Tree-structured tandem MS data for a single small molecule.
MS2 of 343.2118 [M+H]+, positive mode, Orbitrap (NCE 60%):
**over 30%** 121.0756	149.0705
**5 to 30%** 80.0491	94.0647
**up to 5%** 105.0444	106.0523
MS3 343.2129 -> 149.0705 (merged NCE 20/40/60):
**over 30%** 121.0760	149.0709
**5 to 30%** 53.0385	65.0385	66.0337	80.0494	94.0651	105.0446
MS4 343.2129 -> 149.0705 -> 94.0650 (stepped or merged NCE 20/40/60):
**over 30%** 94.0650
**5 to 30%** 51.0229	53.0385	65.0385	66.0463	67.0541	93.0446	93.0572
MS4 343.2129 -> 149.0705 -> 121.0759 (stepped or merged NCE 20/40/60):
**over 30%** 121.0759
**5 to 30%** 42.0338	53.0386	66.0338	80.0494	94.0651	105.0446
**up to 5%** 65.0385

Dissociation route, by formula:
C19H27N4O2+ -(C11H18N2O)-> C8H9N2O+ -(C2HNO)-> C6H8N+
C19H27N4O2+ -(C11H18N2O)-> C8H9N2O+ -(CO)-> C7H9N2+
formula: C19H26N4O2
smiles: Cc1ccc(C(CNC(=O)c2cnn(C)c2C2CC2)N2CCCC2)o1
